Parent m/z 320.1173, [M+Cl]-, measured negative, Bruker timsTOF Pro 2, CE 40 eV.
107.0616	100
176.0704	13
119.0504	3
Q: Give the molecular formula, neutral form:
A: C16H19N3O2
Q: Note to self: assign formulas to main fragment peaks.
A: 176.0704 C10H10NO2-; 119.0504 C8H7O-; 107.0616 C6H7N2-
Q: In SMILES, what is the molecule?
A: Cc1cnccc1NC(=O)NCC(O)Cc1ccccc1
